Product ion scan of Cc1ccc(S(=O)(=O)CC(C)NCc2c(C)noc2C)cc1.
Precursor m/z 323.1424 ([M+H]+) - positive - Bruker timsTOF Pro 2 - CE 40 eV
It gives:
68.050 (692, C4H6N+), 91.055 (264, C7H7+), 110.061 (999, C6H8NO+), 139.022 (39, C7H7OS+), 155.017 (261, C7H7O2S+), 171.048 (28, C8H11O2S+), 214.090 (61, C10H16NO2S+)
Collision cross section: 178.4
